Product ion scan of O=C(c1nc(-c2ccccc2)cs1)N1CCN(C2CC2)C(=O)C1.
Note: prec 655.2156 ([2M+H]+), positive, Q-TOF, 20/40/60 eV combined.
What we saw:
111.0905	3	C6H11N2+
112.0991	14	C6H12N2+
139.0872	11	C7H11N2O+
162.0389	2	C9H8NS+
231.0590	22	C12H11N2OS+
300.1171	38	C16H18N3OS+
328.1113	100	C17H18N3O2S+
Collision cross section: 242.5
